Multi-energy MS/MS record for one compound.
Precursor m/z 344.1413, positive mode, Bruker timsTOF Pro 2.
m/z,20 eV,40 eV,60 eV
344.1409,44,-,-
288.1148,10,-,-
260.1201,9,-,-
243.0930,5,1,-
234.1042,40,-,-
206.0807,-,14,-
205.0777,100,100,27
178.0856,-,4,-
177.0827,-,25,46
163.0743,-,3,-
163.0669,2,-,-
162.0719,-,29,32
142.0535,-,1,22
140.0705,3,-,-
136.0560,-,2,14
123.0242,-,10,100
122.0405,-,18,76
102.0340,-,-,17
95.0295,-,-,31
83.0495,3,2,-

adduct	[M+H]+
formula	C18H18FN3O3
smiles	C#CCOC(C)C(=O)N1CC(C)(c2nnc(-c3ccccc3F)o2)C1
